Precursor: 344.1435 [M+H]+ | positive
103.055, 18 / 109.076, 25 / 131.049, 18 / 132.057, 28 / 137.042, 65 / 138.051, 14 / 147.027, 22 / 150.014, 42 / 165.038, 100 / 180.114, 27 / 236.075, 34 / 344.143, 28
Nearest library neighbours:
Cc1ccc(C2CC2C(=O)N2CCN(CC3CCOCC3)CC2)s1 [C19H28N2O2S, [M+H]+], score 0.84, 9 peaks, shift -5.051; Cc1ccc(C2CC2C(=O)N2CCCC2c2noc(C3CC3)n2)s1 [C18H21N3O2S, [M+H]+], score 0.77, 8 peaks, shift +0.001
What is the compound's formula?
C18H21N3O2S
Major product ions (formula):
236.075 C12H14NO2S+; 180.114 C9H14N3O+; 165.038 C9H9OS+; 137.042 C8H9S+; 109.076 C6H9N2+
Compound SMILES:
Cc1ccc(C2CC2C(=O)NCCC(=O)NCc2cccnc2)s1
Which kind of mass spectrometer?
Bruker timsTOF Pro 2
Which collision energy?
stepped 20/40/60 eV
CCS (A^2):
174.7
